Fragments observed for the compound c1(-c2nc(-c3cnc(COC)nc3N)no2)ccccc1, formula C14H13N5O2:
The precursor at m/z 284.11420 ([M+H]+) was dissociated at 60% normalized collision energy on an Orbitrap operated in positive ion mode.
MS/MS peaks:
1) 53.03871 / 2
2) 77.03877 / 6
3) 95.04942 / 36
4) 105.03383 / 100
5) 164.05748 / 3
